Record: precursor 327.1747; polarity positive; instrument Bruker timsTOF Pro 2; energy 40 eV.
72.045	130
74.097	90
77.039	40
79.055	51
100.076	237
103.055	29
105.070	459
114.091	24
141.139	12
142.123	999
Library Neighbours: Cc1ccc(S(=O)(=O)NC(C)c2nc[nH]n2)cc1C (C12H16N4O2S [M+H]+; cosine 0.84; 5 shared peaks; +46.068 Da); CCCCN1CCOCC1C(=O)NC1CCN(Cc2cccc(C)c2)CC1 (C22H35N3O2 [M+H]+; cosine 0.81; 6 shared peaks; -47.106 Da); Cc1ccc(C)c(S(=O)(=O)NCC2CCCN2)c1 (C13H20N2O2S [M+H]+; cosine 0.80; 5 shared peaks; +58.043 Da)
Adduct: [M+H]+
Formula: C16H26N2O3S
Fragments: 142.123 C8H16NO+, 105.070 C8H9+, 100.076 C5H10NO+, 74.097 C4H12N+, 72.045 C3H6NO+
Diagnostic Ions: 77.039 = phenyl
Rdbe: 5
Smiles: S(=O)(=O)(NCCCC(=O)N(CC)CC)c1ccc(C)cc1C
